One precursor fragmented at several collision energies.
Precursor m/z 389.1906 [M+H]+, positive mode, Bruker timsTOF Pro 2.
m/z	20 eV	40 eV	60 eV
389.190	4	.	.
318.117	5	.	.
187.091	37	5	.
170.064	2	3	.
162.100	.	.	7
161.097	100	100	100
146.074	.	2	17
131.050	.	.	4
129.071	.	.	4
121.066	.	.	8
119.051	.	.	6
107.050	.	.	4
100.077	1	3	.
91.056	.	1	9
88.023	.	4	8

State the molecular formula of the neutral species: C21H28N2O3S
Proposed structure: N(CC1CC1)C(=O)C1CSCN1C(=O)CC1CCCc2cc(OC)ccc21
